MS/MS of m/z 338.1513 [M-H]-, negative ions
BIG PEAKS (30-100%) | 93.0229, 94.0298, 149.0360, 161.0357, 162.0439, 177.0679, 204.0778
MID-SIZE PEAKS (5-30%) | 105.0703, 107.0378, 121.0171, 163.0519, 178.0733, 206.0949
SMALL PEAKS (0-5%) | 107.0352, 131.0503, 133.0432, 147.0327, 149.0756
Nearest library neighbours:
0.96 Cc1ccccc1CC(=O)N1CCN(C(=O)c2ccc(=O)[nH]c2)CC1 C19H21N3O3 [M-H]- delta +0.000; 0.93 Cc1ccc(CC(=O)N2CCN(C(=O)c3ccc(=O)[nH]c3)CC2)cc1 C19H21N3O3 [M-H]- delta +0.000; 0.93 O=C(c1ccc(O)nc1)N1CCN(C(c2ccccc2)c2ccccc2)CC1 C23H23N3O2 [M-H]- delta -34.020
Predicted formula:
C19H21N3O3
Assign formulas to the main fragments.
204.0778 C10H10N3O2-, 177.0679 C9H9N2O2-, 93.0229 C5H3NO-
Which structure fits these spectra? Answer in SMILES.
Cc1cccc(CC(=O)N2CCN(C(=O)c3ccc(=O)[nH]c3)CC2)c1
Which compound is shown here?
5-{4-[2-(3-methylphenyl)acetyl]piperazine-1-carbonyl}-1,2-dihydropyridin-2-one
Which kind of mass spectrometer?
Bruker timsTOF Pro 2
Which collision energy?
60 eV
Collision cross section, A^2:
194.0
